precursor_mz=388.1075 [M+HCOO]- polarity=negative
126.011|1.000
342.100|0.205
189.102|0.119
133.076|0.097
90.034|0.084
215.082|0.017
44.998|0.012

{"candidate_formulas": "C18H18ClN3O2 (+1.6 ppm), C13H23F2NO3S2 (+1.6 ppm), C10H22ClN5O4S (+3.5 ppm), C16H14F5N3 (-4.3 ppm); 34 CHNOPSFCl formulas within 5 ppm", "formula": "C18H18ClN3O2", "rdbe": "11", "smiles": "O=C(Nc1cccc(N2CCCCC2=O)c1)Nc1ccccc1Cl", "instrument": "Orbitrap ID-X", "collision_energy": "NCE 15/20/60 merged"}
